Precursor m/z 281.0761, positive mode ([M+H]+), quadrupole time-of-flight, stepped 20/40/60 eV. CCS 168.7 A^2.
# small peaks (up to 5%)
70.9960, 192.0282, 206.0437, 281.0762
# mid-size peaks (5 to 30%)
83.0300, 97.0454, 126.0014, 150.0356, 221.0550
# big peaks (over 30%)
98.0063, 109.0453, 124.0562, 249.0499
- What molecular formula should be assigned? C13H13FN2O2S
- Structure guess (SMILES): COCc1ncc(C(=O)NCc2ccc(F)cc2)s1
